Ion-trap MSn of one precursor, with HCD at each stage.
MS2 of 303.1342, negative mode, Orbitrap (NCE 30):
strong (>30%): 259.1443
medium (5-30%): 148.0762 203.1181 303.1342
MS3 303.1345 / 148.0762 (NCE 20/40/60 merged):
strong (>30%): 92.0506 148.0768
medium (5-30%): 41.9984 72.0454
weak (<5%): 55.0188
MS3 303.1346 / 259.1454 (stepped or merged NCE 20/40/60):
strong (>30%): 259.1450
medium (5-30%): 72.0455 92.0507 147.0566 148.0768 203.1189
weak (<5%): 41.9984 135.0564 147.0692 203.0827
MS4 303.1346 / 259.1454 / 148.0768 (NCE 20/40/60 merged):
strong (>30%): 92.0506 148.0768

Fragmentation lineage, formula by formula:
C16H19N2O4-, minus C7H9NO3 gives C9H10NO-
C16H19N2O4-, minus CO2 gives C15H19N2O2-, minus C6H9NO gives C9H10NO-
What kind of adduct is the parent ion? [M-H]-. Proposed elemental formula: C16H20N2O4. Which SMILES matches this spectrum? CCC(=O)Nc1cccc(C(=O)N2CCCC(C(=O)O)C2)c1.
